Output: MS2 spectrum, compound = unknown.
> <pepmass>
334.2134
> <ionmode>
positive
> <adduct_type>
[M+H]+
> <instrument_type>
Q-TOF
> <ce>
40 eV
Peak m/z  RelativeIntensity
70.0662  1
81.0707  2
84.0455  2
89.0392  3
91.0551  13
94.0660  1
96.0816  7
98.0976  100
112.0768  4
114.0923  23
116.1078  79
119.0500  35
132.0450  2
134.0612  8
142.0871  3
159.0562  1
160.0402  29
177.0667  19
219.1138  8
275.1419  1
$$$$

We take [M+H]+, so the intact neutral weighs 334.2134 - 1.0073 = 333.2061 Da.
18 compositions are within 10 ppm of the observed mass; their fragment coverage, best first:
C18H27N3O3 +2.6 ppm, 100%
C11H27N9OS +0.6 ppm, 86%
C23H27NO -9.4 ppm, 82%
C13H28ClN7O +5.2 ppm, 81%
C12H28N7O2P +5.7 ppm, 71%
Top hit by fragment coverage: C18H27N3O3 [+2.6 ppm, RDBE 7]
Can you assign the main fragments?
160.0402 C9H6NO2+, loss of C9H22N2O
119.0500 C8H7O+, loss of C10H21N3O2
116.1078 C6H14NO+, loss of C12H14N2O2
114.0923 C6H12NO+, loss of C12H16N2O2
98.0976 C6H12N+, loss of C12H16N2O3
Identified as 2,6-dimethyl-N-({3-[(propan-2-yl)carbamoyl]phenyl}methyl)morpholine-4-carboxamide (C18H27N3O3); SMILES: CC(C)NC(=O)c1cccc(CNC(=O)N2CC(C)OC(C)C2)c1
